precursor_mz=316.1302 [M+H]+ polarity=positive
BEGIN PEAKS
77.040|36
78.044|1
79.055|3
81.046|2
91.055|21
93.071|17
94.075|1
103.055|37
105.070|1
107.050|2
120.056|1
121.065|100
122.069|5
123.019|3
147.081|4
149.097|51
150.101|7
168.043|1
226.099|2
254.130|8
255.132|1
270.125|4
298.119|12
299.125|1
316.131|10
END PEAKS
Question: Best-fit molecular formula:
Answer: C16H17N3O4
Question: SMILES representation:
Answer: CCOc1cccc(CCNC(=O)c2cnc(C(=O)O)cn2)c1
Question: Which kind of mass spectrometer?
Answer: Bruker timsTOF Pro 2
Question: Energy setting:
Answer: 20/40/60 eV combined
Question: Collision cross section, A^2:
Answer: 175.1
